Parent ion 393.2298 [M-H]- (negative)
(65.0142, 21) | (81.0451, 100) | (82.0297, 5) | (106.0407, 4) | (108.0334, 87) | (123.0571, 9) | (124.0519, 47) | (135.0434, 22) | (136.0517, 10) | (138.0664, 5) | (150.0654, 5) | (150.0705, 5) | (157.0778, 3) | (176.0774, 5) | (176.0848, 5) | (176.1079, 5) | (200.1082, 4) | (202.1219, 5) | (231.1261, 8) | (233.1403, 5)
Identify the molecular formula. C23H30N4O2
Can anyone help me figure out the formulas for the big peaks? 231.1261 C12H15N4O-; 176.1079 C11H14NO-; 136.0517 C6H6N3O-; 124.0519 C5H6N3O-; 123.0571 C6H7N2O-; 108.0334 C5H4N2O-; 81.0451 C4H5N2-; 65.0142 C3HN2-
Identify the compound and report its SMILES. CCCCc1ccc(C(=O)N2CCC3(CCN(C(=O)c4cc(C)n[nH]4)C3)C2)cc1
Which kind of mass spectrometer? Bruker timsTOF Pro 2
CE: 60 eV
Collision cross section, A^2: 199.7
